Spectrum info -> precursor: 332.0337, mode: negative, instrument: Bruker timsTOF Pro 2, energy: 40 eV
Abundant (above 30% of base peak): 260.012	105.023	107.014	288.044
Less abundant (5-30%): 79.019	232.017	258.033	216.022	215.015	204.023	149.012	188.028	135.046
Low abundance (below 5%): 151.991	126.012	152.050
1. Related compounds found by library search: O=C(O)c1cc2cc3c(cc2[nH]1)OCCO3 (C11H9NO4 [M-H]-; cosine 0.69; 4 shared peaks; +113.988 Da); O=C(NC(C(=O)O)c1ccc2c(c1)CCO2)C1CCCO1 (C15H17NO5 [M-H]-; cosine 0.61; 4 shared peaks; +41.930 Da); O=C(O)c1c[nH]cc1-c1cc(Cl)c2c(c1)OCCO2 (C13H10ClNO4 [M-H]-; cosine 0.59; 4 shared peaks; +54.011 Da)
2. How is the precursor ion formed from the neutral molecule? [M-H]-
3. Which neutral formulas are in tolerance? C17H7F4NO2 (-0.9 ppm), C9H11F4N3O4S (+1.0 ppm), C16H12ClNO5 (+1.7 ppm), C9H14F2NO8P (-4.6 ppm); 93 CHNOPSFCl formulas within 10 ppm
4. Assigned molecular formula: C16H12ClNO5
5. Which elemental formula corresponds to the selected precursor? C16H11ClNO5-
6. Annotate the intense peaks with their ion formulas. 288.044 C15H11ClNO3-, 260.012 C13H7ClNO3-, 107.014 C6H3O2-, 105.023 C6H3NO-, 79.019 C5H3O-
7. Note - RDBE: 11
8. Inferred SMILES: O=C(Nc1cc(Cl)ccc1C(=O)O)c1ccc2c(c1)OCCO2
